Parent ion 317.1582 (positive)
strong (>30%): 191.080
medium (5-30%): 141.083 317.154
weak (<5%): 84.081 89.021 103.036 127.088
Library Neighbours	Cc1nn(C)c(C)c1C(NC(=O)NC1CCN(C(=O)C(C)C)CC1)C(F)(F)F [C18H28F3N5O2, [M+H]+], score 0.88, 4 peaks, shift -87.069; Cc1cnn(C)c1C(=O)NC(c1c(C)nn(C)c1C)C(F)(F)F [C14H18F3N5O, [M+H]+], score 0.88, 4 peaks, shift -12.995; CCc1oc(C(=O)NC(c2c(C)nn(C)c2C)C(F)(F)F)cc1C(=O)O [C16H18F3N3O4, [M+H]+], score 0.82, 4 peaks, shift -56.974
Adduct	[M+H-H2O]+
Formula	C14H21F3N4O2
Fragments	191.080 C8H10F3N2+, 127.088 C6H11N2O+
Smiles	Cc1nn(C)c(C)c1C(NC(=O)NCC1(CO)CC1)C(F)(F)F
Name	3-{[1-(hydroxymethyl)cyclopropyl]methyl}-1-[2,2,2-trifluoro-1-(1,3,5-trimethyl-1H-pyrazol-4-yl)ethyl]urea
Instrument	Bruker timsTOF Pro 2
Collision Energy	20/40/60 eV combined
Ccs	168.2
